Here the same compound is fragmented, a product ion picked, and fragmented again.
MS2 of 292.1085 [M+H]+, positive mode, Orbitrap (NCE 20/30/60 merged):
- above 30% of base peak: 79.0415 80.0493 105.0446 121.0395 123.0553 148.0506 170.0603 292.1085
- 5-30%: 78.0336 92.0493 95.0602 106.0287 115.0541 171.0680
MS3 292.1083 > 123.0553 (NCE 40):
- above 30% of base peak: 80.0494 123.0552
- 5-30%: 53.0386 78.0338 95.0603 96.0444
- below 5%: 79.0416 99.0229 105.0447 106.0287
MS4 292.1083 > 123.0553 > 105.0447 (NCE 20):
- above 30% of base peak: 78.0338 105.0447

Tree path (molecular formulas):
C17H14N3O2+ -(C11H7NO)-> C6H7N2O+ -(H2O)-> C6H5N2+
{"formula": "C17H13N3O2", "smiles": "O=C(NN=Cc1c(O)ccc2ccccc12)c1ccncc1"}
